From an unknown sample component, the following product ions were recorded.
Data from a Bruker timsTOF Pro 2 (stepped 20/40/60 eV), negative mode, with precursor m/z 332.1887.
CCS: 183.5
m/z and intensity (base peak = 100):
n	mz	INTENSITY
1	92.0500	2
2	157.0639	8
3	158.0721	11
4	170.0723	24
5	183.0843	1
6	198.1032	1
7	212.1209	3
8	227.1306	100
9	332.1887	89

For [M-H]- the neutral molecule weighs 332.1887 + 1.0073 = 333.1960.
Candidate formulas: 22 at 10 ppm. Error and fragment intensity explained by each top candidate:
C20H23N5 +1.9 ppm, 99%
C19H28ClN3 -3.6 ppm, 100%
C12H27N7O2S +3.8 ppm, 100%
C17H27N5S -8.2 ppm, 100%
Rather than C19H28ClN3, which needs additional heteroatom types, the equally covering C20H23N5 is selected (+1.9 ppm, RDBE 12).
With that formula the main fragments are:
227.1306 C13H15N4-, loss of C7H7N
212.1209 C13H14N3-, loss of C7H8N2
170.0723 C10H8N3-, loss of C10H14N2
158.0721 C9H8N3-, loss of C11H14N2
157.0639 C9H7N3-, loss of C11H15N2
Annotated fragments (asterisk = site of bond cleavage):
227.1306 *N1CCCC(c2n[nH]c(-c3ccccc3)n2)C1
212.1209 *CCCC(C*)c1n[nH]c(-c2ccccc2)n1
158.0721 *C(*)c1n[nH]c(-c2ccccc2)n1
157.0639 *C(*)c1n[nH]c(-c2ccccc2)n1
The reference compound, c1ccc(-c2nc(C3CCCN(CCc4cccnc4)C3)n[nH]2)cc1, has the formula C20H23N5.
